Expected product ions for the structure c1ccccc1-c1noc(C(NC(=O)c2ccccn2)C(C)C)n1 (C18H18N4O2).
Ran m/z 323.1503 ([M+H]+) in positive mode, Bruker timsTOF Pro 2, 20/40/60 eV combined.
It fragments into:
mz	78.0339	92.0497	104.0499	105.0451	106.0292	118.0659	132.0809	135.1174	159.0923	177.1030	201.1024	323.1506
abundance	59.6	6.2	2.1	9.3	16.0	2.2	2.5	5.7	51.0	100.0	2.4	10.0
assignment	C5H4N+	-	-	C6H5N2+	C6H4NO+	-	-	-	C10H11N2+	C10H13N2O+	C12H13N2O+	C18H19N4O2+
Collision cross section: 176.8
